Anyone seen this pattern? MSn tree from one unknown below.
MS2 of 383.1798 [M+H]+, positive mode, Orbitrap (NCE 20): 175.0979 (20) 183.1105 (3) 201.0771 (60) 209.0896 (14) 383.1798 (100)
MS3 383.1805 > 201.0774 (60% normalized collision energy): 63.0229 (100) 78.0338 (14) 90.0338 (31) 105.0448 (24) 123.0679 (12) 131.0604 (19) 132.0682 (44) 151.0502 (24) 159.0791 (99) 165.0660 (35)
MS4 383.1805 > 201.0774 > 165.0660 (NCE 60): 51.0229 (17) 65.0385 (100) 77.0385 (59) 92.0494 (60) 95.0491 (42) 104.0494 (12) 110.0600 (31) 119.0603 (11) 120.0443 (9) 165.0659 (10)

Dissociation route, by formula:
C17H22F3N6O+ -(C7H13F3N2)-> C10H9N4O+
Formula: C17H21F3N6O
Smiles: O=C(NCc1ccnc(-n2ccnc2)c1)NCC1CCN(CC(F)(F)F)C1
